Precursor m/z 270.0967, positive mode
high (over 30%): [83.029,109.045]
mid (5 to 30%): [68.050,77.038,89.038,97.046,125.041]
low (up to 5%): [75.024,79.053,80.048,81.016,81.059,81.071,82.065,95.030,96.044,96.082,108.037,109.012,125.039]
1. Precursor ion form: [M+H-H2O]+
2. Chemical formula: C13H18FNO3S
3. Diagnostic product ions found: 109.045 = fluorobenzyl, 77.038 = phenyl
4. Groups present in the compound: sulfonamide; benzene ring; aryl fluoride
5. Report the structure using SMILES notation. Cc1ccc(S(=O)(=O)NCCC2CCCO2)c(F)c1
6. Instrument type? Bruker timsTOF Pro 2
7. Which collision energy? 60 eV
8. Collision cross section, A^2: 151.9
